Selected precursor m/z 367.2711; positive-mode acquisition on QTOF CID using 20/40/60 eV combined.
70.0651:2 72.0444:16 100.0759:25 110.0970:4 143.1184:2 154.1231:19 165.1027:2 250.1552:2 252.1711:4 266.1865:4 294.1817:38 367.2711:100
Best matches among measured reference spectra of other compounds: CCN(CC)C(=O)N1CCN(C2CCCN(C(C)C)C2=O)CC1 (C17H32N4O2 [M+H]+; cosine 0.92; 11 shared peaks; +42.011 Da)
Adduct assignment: [M+H]+
Monoisotopic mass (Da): 366.2631
Candidate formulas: C16H35FN4O4 (-1.1 ppm), C19H34N4O3 (+2.0 ppm), C13H35N8O2P (+4.8 ppm), C15H30N10O (+9.3 ppm); 20 CHNOPSFCl formulas within 10 ppm
What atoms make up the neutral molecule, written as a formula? C19H34N4O3
What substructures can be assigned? lactam, tertiary amine, urea, piperazine
Suggested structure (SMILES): CCN(CC)C(=O)N1CCN(C2CCCN(C3CCOCC3)C2=O)CC1
